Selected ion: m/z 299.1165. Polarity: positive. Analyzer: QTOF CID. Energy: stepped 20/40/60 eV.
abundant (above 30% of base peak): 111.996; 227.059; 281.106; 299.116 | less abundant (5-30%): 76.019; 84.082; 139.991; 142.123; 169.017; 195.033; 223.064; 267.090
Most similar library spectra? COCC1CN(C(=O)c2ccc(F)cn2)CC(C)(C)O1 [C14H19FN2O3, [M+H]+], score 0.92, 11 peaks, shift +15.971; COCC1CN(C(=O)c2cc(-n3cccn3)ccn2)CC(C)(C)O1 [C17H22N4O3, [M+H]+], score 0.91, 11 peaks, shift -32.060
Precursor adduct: [M+H]+
Neutral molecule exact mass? 298.1084
Possible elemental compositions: C9H16F2N4O5 (+1.2 ppm), C10H20F2N4S2 (-1.7 ppm), C14H19ClN2O3 (+2.7 ppm), C10H17F3N4OS (+5.7 ppm); 38 CHNOPSFCl formulas within 10 ppm
From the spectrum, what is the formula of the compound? C14H19ClN2O3
Major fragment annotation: 281.106 C14H18ClN2O2+, 227.059 C10H12ClN2O2+, 111.996 C5H3ClN+
Please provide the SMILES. COCC1CN(C(=O)c2ccc(Cl)cn2)CC(C)(C)O1
